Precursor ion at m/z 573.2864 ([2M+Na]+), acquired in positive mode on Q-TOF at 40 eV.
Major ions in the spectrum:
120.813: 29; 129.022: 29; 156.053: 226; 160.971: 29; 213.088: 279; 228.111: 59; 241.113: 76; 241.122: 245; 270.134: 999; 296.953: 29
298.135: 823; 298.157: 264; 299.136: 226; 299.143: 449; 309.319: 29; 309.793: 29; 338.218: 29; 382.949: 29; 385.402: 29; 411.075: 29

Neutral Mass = 275.1495
Formula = C12H17N7O
Smiles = CCCC(NC(=O)c1cn2c(n1)CCC2)c1nnn[nH]1
